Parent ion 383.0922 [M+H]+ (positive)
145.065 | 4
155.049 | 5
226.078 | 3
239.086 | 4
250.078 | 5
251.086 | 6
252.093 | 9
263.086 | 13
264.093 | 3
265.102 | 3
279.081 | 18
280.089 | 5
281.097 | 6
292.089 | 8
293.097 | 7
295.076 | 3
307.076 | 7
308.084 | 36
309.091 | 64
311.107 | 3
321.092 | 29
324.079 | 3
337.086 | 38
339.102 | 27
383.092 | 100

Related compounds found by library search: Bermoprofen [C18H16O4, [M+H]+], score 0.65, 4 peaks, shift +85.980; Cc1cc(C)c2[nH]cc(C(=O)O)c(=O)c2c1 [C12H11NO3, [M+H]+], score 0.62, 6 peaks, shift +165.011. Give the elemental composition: C24H14O5. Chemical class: Benzopyrans / 1-benzopyrans. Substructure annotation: lactone, phenol, benzene ring. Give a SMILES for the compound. c1cc2c(cc1O)Oc1cc(O)ccc1C21OC(=O)c2cccc3cccc1c23. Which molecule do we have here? Resorcinolnaphthalein. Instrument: Orbitrap ID-X, MSn scans merged into one pseudo-MS2. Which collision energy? NCE 20/40/60 merged.
